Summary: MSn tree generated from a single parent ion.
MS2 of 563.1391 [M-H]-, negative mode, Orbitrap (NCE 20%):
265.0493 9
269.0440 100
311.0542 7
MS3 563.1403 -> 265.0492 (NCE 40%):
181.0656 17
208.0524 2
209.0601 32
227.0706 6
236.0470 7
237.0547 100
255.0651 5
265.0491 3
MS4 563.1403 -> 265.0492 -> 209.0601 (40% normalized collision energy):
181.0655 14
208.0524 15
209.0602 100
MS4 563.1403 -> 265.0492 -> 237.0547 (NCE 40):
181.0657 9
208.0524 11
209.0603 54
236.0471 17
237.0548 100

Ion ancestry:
C26H27O14- -(C10H18O10)-> C16H9O4- -(C2O2)-> C14H9O2-
C26H27O14- -(C10H18O10)-> C16H9O4- -(CO)-> C15H9O3-
Which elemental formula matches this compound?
C26H28O14
Which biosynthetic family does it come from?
Polyketides; Polycyclic aromatic polyketides; Anthraquinones and anthrones
SMILES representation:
O=C1c2ccccc2C(=O)c2c1cc(OC1OC(COC3OCC(O)C(O)C3O)C(O)C(O)C1O)c(CO)c2O
Putative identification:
Lucidin-3-O-primveroside
Family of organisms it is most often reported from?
Rubiaceae
